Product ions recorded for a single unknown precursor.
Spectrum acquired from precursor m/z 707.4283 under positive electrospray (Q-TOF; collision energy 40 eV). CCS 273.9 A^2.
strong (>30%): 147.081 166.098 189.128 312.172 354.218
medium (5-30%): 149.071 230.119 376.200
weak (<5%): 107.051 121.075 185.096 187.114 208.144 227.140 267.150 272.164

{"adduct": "[2M+H]+", "precursor_ion": "C42H55N6O4+", "fragments": "354.218 C21H28N3O2+; 312.172 C18H22N3O2+; 230.119 C14H16NO2+; 189.128 C13H17O+; 166.098 C8H12N3O+; 149.071 C8H9N2O+; 147.081 C10H11O+", "formula": "C21H27N3O2", "rdbe": "10", "smiles": "CC(C)Oc1ccc2c(c1)C(NC(=O)C1CC1c1cnn(C)c1)CCC2"}
